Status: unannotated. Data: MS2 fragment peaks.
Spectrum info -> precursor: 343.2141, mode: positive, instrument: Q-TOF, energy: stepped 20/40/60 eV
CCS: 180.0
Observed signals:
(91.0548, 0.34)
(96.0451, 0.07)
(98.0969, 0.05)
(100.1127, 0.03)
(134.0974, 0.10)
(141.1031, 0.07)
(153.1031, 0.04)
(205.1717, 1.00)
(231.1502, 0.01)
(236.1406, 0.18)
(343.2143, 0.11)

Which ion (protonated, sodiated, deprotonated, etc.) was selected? [M+H]+
Calc. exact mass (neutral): 342.2056
Deduce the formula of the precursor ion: C19H27N4O2+
Key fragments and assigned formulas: 236.1406 C12H18N3O2+, 205.1717 C13H21N2+, 91.0548 C7H7+
What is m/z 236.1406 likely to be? C12H18N3O2+
Which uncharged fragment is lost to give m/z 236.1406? C7H9N
Which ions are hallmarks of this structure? 91.0548 = benzyl/tropylium
Predicted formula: C19H26N4O2
Sum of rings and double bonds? 9
Contained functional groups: tertiary amine, urea, benzene ring, piperazine
Best-matching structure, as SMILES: Cc1cc(CNC(=O)N2CCN(Cc3ccccc3)C(C)(C)C2)on1
